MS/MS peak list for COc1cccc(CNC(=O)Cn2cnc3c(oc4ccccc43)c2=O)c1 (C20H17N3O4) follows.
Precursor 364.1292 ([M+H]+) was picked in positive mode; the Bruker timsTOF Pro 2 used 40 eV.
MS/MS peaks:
m/e, Abundance
91.055, 0.12
109.066, 0.10
121.066, 1.00
137.060, 0.09
169.041, 0.34
187.051, 0.61
199.051, 0.86
227.046, 0.10
Collision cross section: 191.3
